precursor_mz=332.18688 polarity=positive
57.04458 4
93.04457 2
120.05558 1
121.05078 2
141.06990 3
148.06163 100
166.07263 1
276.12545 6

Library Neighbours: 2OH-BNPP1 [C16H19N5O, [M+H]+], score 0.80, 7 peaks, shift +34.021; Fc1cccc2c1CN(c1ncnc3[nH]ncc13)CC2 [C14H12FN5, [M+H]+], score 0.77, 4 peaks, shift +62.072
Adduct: [M+H]+
Formula: C20H21N5
Fragments: 276.12545 C16H14N5+, 148.06163 C6H6N5+
Class: Benzenoids / Naphthalenes
Groups: benzene ring, pyrazole, pyrimidine
Smiles: CC(C)(C)n1nc(Cc2cccc3ccccc23)c2c(N)ncnc21
Instrument: Orbitrap ID-X
Collision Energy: NCE 60
